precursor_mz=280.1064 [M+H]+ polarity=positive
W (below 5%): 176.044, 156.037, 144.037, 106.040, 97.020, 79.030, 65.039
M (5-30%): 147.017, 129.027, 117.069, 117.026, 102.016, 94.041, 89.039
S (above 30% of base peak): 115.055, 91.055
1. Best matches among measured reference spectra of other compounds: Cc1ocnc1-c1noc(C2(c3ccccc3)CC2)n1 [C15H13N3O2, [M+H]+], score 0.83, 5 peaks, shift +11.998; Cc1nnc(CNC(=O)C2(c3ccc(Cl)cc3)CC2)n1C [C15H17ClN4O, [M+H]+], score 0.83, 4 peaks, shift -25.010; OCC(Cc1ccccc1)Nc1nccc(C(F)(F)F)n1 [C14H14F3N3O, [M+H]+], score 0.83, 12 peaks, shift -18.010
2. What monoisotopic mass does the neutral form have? 279.0983
3. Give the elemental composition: C14H12F3N3
4. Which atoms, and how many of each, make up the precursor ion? C14H13F3N3+
5. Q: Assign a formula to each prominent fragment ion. 115.055 C9H7+; 94.041 C4H4N3+; 91.055 C7H7+
6. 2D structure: c1cc(C(F)(F)F)nc(NC2CC2c2ccccc2)n1
7. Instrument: Bruker timsTOF Pro 2
8. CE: 60 eV
9. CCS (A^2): 161.6
